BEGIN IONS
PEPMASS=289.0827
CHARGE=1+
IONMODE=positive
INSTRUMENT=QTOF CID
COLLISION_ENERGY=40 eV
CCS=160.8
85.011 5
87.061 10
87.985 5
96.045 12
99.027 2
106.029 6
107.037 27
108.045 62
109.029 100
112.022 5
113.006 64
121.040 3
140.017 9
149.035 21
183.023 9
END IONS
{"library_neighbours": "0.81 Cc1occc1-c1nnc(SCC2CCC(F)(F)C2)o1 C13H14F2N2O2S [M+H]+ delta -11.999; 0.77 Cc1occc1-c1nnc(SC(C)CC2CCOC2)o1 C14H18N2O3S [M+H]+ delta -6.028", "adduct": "[M+H]+", "neutral_mass": "288.0744", "formula": "C12H14F2N2O2S", "fragments": "183.023 C7H7N2O2S+; 149.035 C7H5N2O2+; 87.061 C5H8F+", "rdbe": "6", "name": "2-[(3,3-difluoropentyl)sulfanyl]-5-(2-methylfuran-3-yl)-1,3,4-oxadiazole", "smiles": "CCC(F)(F)CCSc1nnc(-c2ccoc2C)o1"}
